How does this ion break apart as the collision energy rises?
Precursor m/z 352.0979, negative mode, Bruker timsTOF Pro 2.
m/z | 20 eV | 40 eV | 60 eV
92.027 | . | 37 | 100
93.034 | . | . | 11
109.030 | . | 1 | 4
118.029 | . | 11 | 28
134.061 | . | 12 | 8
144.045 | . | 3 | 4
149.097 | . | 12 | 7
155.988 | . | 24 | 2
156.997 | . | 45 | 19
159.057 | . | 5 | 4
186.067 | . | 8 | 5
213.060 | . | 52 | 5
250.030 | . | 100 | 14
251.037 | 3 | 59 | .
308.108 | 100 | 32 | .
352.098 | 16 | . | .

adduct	[M-H]-
fragments	308.108 C14H18N3O3S-; 250.030 C10H8N3O3S-; 213.060 C10H13O3S-; 156.997 C6H5O3S-; 155.988 C4H2N3O2S-; 149.097 C10H13O-
formula	C15H19N3O5S
smiles	CCC(C)Oc1cccc(S(=O)(=O)Nc2cnn(C)c2C(=O)O)c1
